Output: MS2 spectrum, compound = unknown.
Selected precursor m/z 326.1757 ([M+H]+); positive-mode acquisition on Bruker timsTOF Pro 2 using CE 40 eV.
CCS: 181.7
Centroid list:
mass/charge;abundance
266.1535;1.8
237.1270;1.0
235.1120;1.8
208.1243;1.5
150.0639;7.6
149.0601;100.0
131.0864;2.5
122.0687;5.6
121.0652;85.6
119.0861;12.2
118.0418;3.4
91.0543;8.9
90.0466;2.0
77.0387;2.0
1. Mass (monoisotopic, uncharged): 325.1678
2. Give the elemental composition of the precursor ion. C20H24NO3+
3. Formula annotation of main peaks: 149.0601 C9H9O2+, 121.0652 C8H9O+, 119.0861 C9H11+, 118.0418 C8H6O+, 91.0543 C7H7+
4. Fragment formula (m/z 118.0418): C8H6O+
5. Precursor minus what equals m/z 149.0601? C11H15NO
6. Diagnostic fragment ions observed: 91.0543 = benzyl/tropylium
7. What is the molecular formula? C20H23NO3
8. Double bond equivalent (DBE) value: 10
9. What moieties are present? ester, amide, methoxy, benzene ring
10. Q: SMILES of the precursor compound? C(c1ccc(C(=O)OC)cc1)N(C)C(=O)C(C)(C)c1ccccc1
